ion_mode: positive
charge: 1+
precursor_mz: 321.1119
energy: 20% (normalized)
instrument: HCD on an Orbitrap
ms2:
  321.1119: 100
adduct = [M+H-H2O]+
formula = C20H18O5
